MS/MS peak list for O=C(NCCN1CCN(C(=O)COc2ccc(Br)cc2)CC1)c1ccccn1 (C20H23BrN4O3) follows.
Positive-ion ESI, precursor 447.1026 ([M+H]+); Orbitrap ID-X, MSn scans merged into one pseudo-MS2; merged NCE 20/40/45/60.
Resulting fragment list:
STRONG, 30-100%: 447.102 [C20H24BrN4O3+]	149.071 [C8H9N2O+]	105.045 [C6H5N2+]	96.044 [C5H6NO+]
MEDIUM, 5-30%: 124.039 [C6H6NO2+]	78.034 [C5H4N+]	51.023 [C4H3+]	45.034 [C2H5O+]
